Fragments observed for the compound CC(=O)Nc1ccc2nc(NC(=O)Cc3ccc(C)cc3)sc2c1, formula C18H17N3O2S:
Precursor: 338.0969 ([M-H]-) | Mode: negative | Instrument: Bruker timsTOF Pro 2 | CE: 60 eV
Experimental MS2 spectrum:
high (above 30% of base peak): m/z 136.010, 164.005, 179.029
mid (5-30%): m/z 135.002, 162.012
low (below 5%): m/z 148.009, 158.035, 163.020, 174.998, 190.008, 206.038
